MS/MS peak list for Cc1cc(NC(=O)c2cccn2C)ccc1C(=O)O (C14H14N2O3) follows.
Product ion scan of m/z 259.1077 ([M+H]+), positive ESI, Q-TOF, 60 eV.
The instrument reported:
strong (>30%): 80.0504 108.0450
medium (5-30%): 67.0428 77.0397 78.0349 82.0662
weak (<5%): 79.0552 122.0600
